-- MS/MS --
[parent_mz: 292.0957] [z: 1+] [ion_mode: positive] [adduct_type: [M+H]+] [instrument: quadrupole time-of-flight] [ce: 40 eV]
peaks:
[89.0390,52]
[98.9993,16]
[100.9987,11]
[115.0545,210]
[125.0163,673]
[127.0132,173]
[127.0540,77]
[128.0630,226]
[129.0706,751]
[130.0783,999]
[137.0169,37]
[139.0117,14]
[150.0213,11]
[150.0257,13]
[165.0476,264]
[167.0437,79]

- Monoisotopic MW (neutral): 291.0887
- Best-matching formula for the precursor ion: C13H15ClN5O+
- Interpreted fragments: 130.0783 C10H10+; 129.0706 C10H9+; 125.0163 C7H6Cl+
- m/z 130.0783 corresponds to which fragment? C10H10+
- Product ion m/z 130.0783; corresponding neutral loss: C3H5ClN5O
- List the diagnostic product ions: 125.0163 = chlorobenzyl
- What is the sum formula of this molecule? C13H14ClN5O
- What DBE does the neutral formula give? 9
- Functional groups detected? amide; benzene ring; aryl chloride
- Assigned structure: O=C(Cn1cnnn1)NC(c1ccc(Cl)cc1)C1CC1
